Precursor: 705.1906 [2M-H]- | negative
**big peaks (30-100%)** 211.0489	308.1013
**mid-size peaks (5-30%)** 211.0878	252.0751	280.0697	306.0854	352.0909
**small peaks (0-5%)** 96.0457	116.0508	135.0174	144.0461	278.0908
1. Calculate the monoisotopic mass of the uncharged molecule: 353.0987
2. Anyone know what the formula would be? C16H14F3N3O3
3. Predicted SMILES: C1(C(=O)O)CCCN1C(=O)c1ccc(-n2ccc(C(F)(F)F)n2)cc1
4. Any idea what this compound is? 1-{4-[3-(trifluoromethyl)-1H-pyrazol-1-yl]benzoyl}pyrrolidine-2-carboxylic acid
5. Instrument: Bruker timsTOF Pro 2
6. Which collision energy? 60 eV
7. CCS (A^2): 249.8
